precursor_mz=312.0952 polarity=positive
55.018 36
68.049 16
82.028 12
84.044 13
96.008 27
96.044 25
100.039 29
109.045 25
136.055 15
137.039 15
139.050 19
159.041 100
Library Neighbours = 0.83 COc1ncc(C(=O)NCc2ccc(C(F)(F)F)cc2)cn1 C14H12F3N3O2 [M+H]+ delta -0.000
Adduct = [M+H]+
Neutral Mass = 311.0882
Formula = C14H12F3N3O2
Fragments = 159.041 C8H6F3+; 139.050 C6H7N2O2+; 136.055 C8H7FN+; 109.045 C7H6F+
Smiles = FC(F)(F)c1ccccc1CNC(=O)c1cnc(OC)nc1
Name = 2-METHOXY-N-{[2-(TRIFLUOROMETHYL)PHENYL]METHYL}PYRIMIDINE-5-CARBOXAMIDE
Instrument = Orbitrap ID-X
Collision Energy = NCE 60%
